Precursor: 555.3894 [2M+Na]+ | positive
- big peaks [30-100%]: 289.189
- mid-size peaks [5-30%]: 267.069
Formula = C15H26N2O2
Fragments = 289.189 C15H26N2NaO2+
Instrument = Bruker timsTOF Pro 2
Collision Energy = 40 eV
Ccs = 235.7
